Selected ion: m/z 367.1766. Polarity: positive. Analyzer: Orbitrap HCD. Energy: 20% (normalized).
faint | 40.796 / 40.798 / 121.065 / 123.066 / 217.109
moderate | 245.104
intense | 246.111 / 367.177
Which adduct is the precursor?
[M+H]+
Molecular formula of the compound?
C20H22N4O3
Assigned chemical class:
Benzenoids > Phenol ethers > Anisoles
Identify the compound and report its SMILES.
COc1ccc(COc2ccc(Cc3cnc(N)nc3N)cc2OC)cc1
